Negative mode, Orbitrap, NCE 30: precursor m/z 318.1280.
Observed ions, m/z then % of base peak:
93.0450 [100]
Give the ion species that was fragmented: [M-H]-
Q: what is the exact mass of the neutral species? 319.1354
Precursor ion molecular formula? C16H20N3O2S-
Which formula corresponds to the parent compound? C16H21N3O2S
Rings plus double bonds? 8
Functional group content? sulfonamide, benzene ring, imidazole
Connectivity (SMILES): CC(C)(C)c1ccc(S(=O)(=O)N2CCc3nc[nH]c3C2)cc1
